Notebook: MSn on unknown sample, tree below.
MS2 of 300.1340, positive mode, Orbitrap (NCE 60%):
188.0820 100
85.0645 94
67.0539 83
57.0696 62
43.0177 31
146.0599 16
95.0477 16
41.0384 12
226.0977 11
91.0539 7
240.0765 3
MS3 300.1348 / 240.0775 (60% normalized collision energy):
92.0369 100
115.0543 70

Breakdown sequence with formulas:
C16H18N3O3+, minus C3H8O gives C13H10N3O2+
{"adduct": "[M+H]+", "formula": "C16H17N3O3", "smiles": "O=C(Nc1ncc(Oc2ccccc2)cn1)C1CCCCO1"}
